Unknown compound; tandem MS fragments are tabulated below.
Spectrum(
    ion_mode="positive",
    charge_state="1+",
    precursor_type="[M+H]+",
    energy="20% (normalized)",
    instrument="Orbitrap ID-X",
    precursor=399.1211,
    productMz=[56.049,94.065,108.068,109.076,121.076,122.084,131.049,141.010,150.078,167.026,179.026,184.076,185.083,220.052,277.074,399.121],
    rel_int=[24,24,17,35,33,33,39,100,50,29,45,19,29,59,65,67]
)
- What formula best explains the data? C20H19ClN4O3
- Propose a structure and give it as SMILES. O=C(COc1ccc(Cl)cc1)N1CC(n2cc(COc3ccccc3)nn2)C1
